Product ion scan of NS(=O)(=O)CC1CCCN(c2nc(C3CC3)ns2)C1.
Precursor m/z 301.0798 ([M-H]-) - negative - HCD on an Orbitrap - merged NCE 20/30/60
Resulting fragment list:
61.9701;40%  63.9619;15%  64.9698;6%  78.9728;12%  79.9807;100%  138.1032;2%  140.0285;7%  160.0435;3%  220.0913;5%  237.1180;3%  301.0800;87%
